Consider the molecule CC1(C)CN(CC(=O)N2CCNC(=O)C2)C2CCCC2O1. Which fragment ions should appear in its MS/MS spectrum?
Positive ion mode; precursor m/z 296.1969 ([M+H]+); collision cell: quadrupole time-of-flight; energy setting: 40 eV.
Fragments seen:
# intense
84.0808 [C5H10N+], 168.1389 [C10H18NO+]
# moderate
212.1393 [C10H18N3O2+]
# faint
67.0541 [C5H7+], 96.0808 [C6H10N+], 110.0974 [C7H12N+], 112.0759 [C6H10NO+], 126.0914 [C7H12NO+], 129.0673 [C5H9N2O2+], 150.1292 [C10H16N+], 155.1308 [C9H17NO+], 296.1973 [C15H26N3O3+]
Collision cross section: 174.0
